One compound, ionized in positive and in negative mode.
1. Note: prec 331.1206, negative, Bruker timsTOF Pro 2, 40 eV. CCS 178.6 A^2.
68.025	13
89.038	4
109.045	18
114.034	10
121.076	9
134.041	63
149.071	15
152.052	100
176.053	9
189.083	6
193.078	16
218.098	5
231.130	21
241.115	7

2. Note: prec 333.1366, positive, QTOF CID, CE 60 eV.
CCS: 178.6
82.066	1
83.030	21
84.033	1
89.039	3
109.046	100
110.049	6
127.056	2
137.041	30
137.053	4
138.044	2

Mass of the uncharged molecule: 332.1279 from 331.1206 as [M-H]-; 332.1293 from 333.1366 as [M+H]+.
Question: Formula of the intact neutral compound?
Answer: C16H17FN4O3
Question: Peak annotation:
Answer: from the [M+H]+ precursor, 137.041 C8H6FO+; 109.046 C7H6F+
Question: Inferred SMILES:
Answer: Cc1ccc(C(=O)NC2CC(C(=O)O)CC2n2ccnn2)cc1F
